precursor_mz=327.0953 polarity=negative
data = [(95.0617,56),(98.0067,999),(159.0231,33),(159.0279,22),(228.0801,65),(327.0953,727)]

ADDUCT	[M-H]-
CANDIDATE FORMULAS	C13H20N4O2S2 (-0.6 ppm), C18H14F2N2O2 (+0.7 ppm), C7H17ClF4N6O2 (-3.6 ppm), C16H22ClO3P (+9.3 ppm); 72 CHNOPSFCl formulas within 10 ppm
FORMULA	C13H20N4O2S2
SMILES	CCn1cc(S(=O)(=O)NC(C)(CC)c2nc(C)cs2)cn1
INSTRUMENT	Bruker timsTOF Pro 2
COLLISION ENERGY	20/40/60 eV combined
CCS	178.8
